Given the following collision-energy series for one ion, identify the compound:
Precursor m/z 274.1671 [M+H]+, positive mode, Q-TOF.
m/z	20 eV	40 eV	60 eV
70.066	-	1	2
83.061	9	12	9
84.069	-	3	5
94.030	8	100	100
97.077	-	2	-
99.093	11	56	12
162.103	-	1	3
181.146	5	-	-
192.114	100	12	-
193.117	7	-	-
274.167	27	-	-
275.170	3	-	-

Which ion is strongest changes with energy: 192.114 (C10H14N3O+) at the low end, 94.030 (C5H4NO+) at the high end.
fragments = 192.114 C10H14N3O+, 99.093 C5H11N2+, 94.030 C5H4NO+, 83.061 C4H7N2+
formula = C14H19N5O
smiles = c1c[nH]cc1C(=O)N1CCN(C)C(c2nccn2C)C1
